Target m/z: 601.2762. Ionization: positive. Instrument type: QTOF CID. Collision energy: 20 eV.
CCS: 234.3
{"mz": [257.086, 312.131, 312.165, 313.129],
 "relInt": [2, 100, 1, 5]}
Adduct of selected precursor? [2M+Na]+. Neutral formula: C15H19N3O3. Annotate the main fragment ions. 312.131 C15H19N3NaO3+.
